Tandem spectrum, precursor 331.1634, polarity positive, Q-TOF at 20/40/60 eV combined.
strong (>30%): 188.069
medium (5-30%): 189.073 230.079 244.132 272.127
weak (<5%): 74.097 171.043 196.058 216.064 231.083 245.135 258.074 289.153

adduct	[M+H]+
formula	C16H21F3N2O2
smiles	CC(=O)NC(C)(C(=O)NCC(C)C)c1cccc(C(F)(F)F)c1
